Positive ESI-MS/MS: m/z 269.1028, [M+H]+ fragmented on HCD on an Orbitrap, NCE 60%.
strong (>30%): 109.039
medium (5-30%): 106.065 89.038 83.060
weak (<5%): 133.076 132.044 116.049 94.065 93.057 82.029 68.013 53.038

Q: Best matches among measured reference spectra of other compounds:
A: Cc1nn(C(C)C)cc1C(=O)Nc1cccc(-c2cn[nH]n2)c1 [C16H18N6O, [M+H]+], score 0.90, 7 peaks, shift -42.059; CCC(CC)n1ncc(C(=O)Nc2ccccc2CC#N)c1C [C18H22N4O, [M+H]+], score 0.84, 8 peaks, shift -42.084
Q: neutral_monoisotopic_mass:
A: 268.0960
Q: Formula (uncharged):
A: C14H12N4O2
Q: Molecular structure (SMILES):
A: Cc1[nH]ncc1C(=O)Nc1cccc(-c2cnco2)c1
